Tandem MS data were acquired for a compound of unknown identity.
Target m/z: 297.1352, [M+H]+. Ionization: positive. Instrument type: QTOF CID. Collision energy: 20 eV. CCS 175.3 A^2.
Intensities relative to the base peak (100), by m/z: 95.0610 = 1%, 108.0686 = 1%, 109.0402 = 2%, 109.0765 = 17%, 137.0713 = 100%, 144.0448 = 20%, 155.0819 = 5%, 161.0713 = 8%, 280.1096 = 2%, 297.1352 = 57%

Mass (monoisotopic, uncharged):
296.1273
Any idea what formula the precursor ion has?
C16H17N4O2+
Major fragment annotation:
161.0713 C9H9N2O+; 144.0448 C9H6NO+; 137.0713 C7H9N2O+; 109.0765 C6H9N2+
Deduce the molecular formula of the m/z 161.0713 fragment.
C9H9N2O+
Loss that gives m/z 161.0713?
C7H8N2O
Empirical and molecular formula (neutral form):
C16H16N4O2
Rings/DBs:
11
Which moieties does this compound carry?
amide, nitrile, benzene ring, imidazole
Identify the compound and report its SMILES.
C1CC(NC(=O)c2ccc(C#N)cc2C)(c2ncc[nH]2)CO1
